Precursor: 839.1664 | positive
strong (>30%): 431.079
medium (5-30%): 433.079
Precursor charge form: [2M+Na]+
Neutral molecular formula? C20H16N4O4S
Which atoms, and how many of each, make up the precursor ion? C40H32N8NaO8S2+
Which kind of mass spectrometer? Bruker timsTOF Pro 2
Collision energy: 20/40/60 eV combined
CCS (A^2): 271.4
